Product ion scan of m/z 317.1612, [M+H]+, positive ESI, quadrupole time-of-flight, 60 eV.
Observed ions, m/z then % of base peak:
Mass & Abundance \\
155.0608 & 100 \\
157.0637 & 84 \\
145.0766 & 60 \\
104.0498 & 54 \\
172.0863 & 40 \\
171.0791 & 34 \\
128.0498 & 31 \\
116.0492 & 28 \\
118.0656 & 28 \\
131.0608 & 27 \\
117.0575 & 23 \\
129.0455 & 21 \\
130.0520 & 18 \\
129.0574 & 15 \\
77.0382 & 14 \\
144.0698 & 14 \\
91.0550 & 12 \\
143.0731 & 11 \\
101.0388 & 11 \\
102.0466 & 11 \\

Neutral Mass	316.1535
Precursor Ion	C16H21N4O3+
Formula	C16H20N4O3
Groups	amide, alcohol, aniline nitrogen, benzene ring, pyrazole
Smiles	O1CC(O)C(N(C)C(=O)c2cccc(Nc3cnn(C)c3)c2)C1
